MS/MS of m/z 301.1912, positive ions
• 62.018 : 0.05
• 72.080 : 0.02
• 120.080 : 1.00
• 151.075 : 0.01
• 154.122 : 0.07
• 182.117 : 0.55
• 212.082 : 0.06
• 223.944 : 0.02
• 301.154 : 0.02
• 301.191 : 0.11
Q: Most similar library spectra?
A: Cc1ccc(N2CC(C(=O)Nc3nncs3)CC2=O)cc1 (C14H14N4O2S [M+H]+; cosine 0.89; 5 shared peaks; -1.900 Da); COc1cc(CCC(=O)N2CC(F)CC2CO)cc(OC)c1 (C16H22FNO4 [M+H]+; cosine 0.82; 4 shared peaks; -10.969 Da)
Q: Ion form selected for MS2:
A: [M+H]+
Q: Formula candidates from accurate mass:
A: C10H26ClFN6O (-0.5 ppm), C18H24N2O2 (+0.5 ppm), C8H22F2N8O2 (+1.8 ppm), C15H28ClF3 (+2.5 ppm), C13H27F3N2S (-2.6 ppm); 10 CHNOPSFCl formulas within 5 ppm
Q: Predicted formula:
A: C18H24N2O2
Q: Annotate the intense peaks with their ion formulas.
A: 182.117 C10H16NO2+, 154.122 C9H16NO+, 120.080 C8H10N+
Q: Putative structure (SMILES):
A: Cc1ccccc1N1CC(C(=O)N2CCCCCC2)CC1=O
Q: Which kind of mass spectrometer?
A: Orbitrap ID-X
Q: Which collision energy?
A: NCE 30%
